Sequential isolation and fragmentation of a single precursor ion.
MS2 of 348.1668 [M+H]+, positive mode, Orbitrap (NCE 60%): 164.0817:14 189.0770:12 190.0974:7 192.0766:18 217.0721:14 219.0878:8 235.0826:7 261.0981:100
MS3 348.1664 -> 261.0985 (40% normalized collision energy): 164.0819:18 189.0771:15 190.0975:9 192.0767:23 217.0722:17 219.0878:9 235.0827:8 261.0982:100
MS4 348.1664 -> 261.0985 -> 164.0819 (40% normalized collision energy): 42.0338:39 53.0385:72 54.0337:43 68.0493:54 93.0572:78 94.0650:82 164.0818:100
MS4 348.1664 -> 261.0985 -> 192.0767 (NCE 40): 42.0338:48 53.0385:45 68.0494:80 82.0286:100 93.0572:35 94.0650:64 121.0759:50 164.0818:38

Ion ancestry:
C16H22N5O4+ -(C4H9NO)-> C12H13N4O3+
Q: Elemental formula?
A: C16H21N5O4
Q: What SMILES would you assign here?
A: Cc1oc2nc3c(c(=O)n(CCN4CCOCC4)c(=O)n3C)n2c1C
Q: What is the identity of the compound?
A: 1,6,7-trimethyl-3-(2-morpholinoethyl)oxazolo[2,3-f]purine-2,4(1H,3H)-dione
